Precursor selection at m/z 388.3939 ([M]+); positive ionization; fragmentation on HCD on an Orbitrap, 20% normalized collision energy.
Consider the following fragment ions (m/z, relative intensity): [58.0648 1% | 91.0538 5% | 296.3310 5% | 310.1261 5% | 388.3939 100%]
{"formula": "C27H50N+", "diagnostic_ions": "91.0538 = benzyl/tropylium", "class": "Benzenoids > Benzene and substituted derivatives > Phenylmethylamines", "smiles": "CCCCCCCCCCCCCCCCCC[N+](C)(C)Cc1ccccc1", "name": "N-Benzyldimethylstearyl ammonium"}
